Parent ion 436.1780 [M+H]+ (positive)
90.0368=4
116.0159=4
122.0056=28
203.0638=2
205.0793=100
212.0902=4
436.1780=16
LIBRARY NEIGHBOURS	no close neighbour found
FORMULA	C21H24F3N5S
PRECURSOR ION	C21H25F3N5S+
FRAGMENTS	205.0793 C11H13N2S+; 122.0056 C6H4NS+
SMILES	N#Cc1ccc(CN2CCC(N3CCN(c4cccc(C(F)(F)F)n4)CC3)CC2)s1
INSTRUMENT	Orbitrap ID-X
COLLISION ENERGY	30% (normalized)
